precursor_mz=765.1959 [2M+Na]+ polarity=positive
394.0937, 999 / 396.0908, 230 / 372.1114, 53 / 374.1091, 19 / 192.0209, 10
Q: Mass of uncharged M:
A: 371.1037
Q: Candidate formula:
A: C19H18ClN3O3
Q: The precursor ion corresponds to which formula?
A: C38H36Cl2N6NaO6+
Q: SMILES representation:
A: c1cc(OC)c(NC(=O)c2c(Cl)c3ccccc3n2C)cc1NC(C)=O
Q: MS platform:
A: Bruker timsTOF Pro 2
Q: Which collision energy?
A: stepped 20/40/60 eV
Q: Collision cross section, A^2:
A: 249.6
